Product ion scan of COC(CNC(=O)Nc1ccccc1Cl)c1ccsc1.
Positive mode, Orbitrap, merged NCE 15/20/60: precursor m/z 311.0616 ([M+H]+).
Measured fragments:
{"Mz": [126.0366, 279.0353, 99.0259, 93.0569, 97.0102, 128.0256, 65.0382],
 "rel": [100, 40, 28, 23, 16, 4, 3]}
